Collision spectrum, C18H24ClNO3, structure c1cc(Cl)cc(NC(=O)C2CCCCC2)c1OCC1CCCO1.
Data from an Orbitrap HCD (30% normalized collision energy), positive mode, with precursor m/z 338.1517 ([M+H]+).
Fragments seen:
55.0539|7 = C4H7+
83.0851|100 = C6H11+
85.0644|8 = C5H9O+
111.0800|8 = C7H11O+
210.0680|3 = C11H13ClNO+
228.0786|31 = C11H15ClNO2+
